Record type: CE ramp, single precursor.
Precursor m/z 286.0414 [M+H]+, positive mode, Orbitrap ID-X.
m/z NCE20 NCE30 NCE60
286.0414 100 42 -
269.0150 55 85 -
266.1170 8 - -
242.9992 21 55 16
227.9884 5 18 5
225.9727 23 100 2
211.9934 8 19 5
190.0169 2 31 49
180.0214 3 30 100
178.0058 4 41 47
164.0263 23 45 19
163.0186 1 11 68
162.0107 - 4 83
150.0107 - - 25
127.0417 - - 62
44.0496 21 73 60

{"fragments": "269.0150 C11H10ClN2O2S+; 242.9992 C9H8ClN2O2S+; 227.9884 C9H7ClNO2S+; 225.9727 C9H5ClNO2S+; 164.0263 C9H7ClN+; 163.0186 C9H6ClN+; 162.0107 C9H5ClN+; 127.0417 C9H5N+", "formula": "C11H12ClN3O2S", "class": "Isoquinolines and derivatives", "smiles": "NCCNS(=O)(=O)c1ccc(Cl)c2ccncc12"}
